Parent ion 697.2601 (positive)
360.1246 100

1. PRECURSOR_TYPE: [2M+Na]+
2. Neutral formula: C15H17F2N5O2
3. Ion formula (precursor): C30H34F4N10NaO4+
4. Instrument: Bruker timsTOF Pro 2
5. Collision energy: 20/40/60 eV combined
6. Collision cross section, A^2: 242.5
